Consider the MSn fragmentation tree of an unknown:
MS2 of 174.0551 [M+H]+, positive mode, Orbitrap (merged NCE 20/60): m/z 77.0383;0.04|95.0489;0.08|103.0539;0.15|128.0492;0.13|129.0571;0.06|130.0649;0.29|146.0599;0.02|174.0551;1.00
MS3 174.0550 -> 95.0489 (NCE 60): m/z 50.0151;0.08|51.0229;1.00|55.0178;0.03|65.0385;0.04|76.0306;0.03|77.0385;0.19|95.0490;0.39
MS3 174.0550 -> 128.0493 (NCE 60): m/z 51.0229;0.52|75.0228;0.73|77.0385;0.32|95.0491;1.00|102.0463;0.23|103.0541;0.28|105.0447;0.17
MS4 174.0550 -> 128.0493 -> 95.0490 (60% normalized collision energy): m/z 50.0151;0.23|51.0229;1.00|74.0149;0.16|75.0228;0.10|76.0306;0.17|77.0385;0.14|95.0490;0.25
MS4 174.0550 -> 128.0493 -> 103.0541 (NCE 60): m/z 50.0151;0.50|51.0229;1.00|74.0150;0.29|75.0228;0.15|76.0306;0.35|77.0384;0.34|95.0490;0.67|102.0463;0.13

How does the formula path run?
C10H8NO2+ -(CH2O2)-> C9H6N+
- Which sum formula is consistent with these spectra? C10H7NO2
- Report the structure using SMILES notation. c1ccnc2ccc(C(=O)O)cc12
- Known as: Quinoline-6-carboxylic acid
